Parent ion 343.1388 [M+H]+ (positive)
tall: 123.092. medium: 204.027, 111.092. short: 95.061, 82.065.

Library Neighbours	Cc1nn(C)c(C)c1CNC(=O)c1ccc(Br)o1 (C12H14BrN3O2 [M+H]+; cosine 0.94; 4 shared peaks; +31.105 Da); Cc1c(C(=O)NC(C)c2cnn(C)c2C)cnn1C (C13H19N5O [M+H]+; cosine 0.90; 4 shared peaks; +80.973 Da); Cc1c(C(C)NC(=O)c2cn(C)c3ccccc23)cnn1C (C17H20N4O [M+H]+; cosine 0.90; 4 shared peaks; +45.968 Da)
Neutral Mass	342.1304
Formula	C15H17F3N4O2
Fragments	204.027 C8H5F3NO2+, 123.092 C7H11N2+, 111.092 C6H11N2+
Groups	amide, pyridine, pyrazole, trifluoromethyl
Smiles	N(Cc1cn(C)nc1CC)C(=O)c1cccnc1OCC(F)(F)F
Instrument	Bruker timsTOF Pro 2
Collision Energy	40 eV
Ccs	176.6
